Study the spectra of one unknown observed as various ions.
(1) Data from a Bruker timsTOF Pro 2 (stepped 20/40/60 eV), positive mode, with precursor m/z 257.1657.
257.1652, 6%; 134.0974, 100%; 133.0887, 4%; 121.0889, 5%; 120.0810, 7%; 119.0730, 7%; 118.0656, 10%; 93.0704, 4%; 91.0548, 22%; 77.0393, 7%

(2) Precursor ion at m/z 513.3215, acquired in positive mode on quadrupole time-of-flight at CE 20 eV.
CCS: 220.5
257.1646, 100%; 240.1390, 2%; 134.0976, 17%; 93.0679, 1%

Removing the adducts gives 256.1584 from 257.1657 as [M+H]+; 256.1571 from 513.3215 as [2M+H]+.
Neutral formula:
C16H20N2O
Which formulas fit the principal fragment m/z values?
from the [2M+H]+ precursor, 257.1646 C16H21N2O+; 134.0976 C9H12N+
Propose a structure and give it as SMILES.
CN(C)c1cccc(CNCc2cccc(O)c2)c1
Proposed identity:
3-[({[3-(dimethylamino)phenyl]methyl}amino)methyl]phenol
